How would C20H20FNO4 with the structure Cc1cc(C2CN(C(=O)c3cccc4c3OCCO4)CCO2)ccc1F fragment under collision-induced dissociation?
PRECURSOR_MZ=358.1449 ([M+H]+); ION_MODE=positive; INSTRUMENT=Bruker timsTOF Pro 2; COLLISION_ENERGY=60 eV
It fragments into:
# large, over 30%
107.013 163.040
# medium, 5 to 30%
77.039 79.055 107.050 109.046 121.029 135.045 137.024 183.061
# small, up to 5%
91.018 93.034 115.055 119.014 184.069 200.064
CCS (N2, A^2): 185.1
